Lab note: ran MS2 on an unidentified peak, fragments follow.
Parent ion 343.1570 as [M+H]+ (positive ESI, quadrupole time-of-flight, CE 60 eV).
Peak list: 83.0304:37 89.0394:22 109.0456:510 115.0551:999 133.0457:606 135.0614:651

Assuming [M+H]+, what neutral mass results? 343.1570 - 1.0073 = 342.1497 Da.
Accurate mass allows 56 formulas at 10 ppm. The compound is C18H19FN4O2 (+1.5 ppm, 11 rings plus double bonds).
Key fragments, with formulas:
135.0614 C9H8F+, loss of C9H12N4O2
133.0457 C9H6F+, loss of C9H14N4O2
109.0456 C7H6F+, loss of C11H14N4O2; fluorobenzyl
Pieces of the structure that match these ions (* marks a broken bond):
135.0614 *C1(c2ccccc2F)CC1
133.0457 *C1(c2ccccc2F)CC1
Hence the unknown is C1C(c2cc(O)nc(N)n2)CCN1C(=O)C1(c2ccccc2F)CC1, corresponding to C18H19FN4O2.
